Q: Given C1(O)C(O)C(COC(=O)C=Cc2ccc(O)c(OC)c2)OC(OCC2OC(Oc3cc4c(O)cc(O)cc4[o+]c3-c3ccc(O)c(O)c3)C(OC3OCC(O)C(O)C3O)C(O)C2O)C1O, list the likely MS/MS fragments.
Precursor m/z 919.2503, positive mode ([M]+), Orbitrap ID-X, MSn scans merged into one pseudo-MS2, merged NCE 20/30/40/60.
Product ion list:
121.0284 0.04 / 137.0234 0.11 / 157.0648 0.03 / 185.0599 0.03 / 213.0549 0.08 / 241.0497 0.03 / 287.0553 1.00
